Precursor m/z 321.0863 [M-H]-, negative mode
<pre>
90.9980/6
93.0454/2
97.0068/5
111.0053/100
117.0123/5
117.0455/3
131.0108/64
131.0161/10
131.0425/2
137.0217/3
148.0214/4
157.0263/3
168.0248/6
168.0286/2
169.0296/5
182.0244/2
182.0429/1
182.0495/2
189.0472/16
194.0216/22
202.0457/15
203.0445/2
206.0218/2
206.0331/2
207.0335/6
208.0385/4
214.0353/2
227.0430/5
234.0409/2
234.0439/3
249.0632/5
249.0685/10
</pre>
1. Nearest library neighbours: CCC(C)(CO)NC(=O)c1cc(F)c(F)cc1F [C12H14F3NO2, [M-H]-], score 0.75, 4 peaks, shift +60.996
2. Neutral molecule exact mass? 322.0929
3. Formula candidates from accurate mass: C16H13F3N2O2 (+2.1 ppm), C8H17F3N4O4S (+4.1 ppm), C13H17F3N2O2S (-8.4 ppm); 73 CHNOPSFCl formulas within 10 ppm
4. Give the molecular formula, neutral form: C16H13F3N2O2
5. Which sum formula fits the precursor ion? C16H12F3N2O2-
6. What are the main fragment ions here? 249.0632 C13H8F3N2-, 131.0108 C6H2F3-, 117.0455 C7H5N2-, 111.0053 C6HF2-, 90.9980 C6F-
7. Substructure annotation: carboxylic acid, benzene ring, pyrimidine, aryl fluoride
8. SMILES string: c1(F)cc(C=Cc2ncc(C(=O)O)c(C(C)C)n2)cc(F)c1F
9. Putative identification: 4-(propan-2-yl)-2-[2-(3,4,5-trifluorophenyl)ethenyl]pyrimidine-5-carboxylic acid
10. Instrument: Bruker timsTOF Pro 2
11. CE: 60 eV
12. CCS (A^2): 180.1
